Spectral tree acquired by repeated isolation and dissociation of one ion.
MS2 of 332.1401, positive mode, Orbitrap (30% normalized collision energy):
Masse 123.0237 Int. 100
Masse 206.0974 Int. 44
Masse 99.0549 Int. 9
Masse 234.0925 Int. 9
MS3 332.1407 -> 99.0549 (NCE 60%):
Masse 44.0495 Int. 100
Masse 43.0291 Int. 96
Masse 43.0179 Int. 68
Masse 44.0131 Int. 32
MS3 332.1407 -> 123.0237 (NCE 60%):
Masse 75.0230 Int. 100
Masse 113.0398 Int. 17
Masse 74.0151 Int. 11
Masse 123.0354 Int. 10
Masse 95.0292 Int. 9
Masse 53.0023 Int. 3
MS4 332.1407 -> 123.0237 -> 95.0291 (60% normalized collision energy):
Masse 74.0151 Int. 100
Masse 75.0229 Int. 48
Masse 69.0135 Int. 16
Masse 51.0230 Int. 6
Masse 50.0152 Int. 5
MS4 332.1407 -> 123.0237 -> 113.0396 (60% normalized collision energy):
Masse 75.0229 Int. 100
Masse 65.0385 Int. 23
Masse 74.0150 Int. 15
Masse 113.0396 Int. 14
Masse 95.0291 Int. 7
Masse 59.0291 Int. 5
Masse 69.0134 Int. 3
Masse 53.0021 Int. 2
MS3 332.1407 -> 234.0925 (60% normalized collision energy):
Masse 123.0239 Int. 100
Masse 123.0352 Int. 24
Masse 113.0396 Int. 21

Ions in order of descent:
C17H19FN3O3+ -(C13H12FNO2)-> C4H7N2O+
C17H19FN3O3+ -(C10H15N3O2)-> C7H4FO+ -(CO)-> C6H4F+
C17H19FN3O3+ -(C4H6N2O)-> C13H13FNO2+
{"adduct": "[M+H]+", "formula": "C17H18FN3O3", "smiles": "Cc1cc(NC(=O)C2CCN(C(=O)c3ccccc3F)CC2)no1", "name": "1-(2-fluorobenzoyl)-N-(5-methyl-1,2-oxazol-3-yl)piperidine-4-carboxamide"}
